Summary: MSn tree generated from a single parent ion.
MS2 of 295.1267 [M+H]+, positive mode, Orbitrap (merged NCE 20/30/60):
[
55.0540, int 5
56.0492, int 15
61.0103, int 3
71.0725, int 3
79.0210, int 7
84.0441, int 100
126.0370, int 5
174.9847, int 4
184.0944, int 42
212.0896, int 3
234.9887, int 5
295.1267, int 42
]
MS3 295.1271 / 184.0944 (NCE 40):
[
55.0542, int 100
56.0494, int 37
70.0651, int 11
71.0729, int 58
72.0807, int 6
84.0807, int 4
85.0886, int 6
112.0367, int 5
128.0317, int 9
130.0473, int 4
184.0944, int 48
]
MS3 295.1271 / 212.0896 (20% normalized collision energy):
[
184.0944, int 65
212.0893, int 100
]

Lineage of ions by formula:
C12H18F3N2O3+, minus C5H5NO2 gives C7H13F3NO+
C12H18F3N2O3+, minus C4H5NO gives C8H13F3NO2+
1. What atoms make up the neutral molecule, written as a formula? C12H17F3N2O3
2. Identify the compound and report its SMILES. CC1(C)CN(C(=O)C2CCC(=O)N2)CC(C(F)(F)F)O1
